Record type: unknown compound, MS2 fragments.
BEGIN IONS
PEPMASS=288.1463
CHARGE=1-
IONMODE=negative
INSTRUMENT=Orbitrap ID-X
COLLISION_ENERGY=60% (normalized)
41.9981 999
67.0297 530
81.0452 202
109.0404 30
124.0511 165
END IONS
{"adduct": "[M-H]-", "neutral_mass": "289.1539", "precursor_ion": "C14H18N5O2-", "fragments": "81.0452 C4H5N2-; 67.0297 C3H3N2-; 41.9981 CNO-", "diagnostic_ions": "41.9981 = cyanate", "formula": "C14H19N5O2", "rdbe": "8", "groups": "alcohol; pyrazole; pyrimidine", "smiles": "C1(Nc2nc(C)cc(=O)[nH]2)CC(Cn2cccn2)CC1O"}
